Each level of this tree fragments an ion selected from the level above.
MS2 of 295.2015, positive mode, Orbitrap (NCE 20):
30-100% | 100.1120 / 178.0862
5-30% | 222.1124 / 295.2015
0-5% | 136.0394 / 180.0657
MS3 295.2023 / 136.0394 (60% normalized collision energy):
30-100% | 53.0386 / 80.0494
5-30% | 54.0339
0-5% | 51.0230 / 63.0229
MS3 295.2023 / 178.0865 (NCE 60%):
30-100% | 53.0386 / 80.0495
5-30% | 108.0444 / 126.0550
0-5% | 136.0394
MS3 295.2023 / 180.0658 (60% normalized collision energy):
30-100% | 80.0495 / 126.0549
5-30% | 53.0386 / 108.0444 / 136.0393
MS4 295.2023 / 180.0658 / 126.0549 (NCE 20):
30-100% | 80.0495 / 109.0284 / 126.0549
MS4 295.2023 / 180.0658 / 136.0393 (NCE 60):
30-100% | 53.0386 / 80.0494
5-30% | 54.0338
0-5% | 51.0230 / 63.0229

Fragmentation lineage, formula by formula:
C16H27N2O3+, minus C9H21NO gives C7H6NO2+
C16H27N2O3+, minus C6H15NO gives C10H12NO2+
C16H27N2O3+, minus C7H17N gives C9H10NO3+, minus C3H2O gives C6H8NO2+
C16H27N2O3+, minus C7H17N gives C9H10NO3+, minus C2H4O gives C7H6NO2+
1. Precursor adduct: [M+H]+
2. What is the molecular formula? C16H26N2O3
3. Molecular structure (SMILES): CCN(CC)CCOC(=O)c1ccc(OCCC)c(N)c1
4. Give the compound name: proparacaine
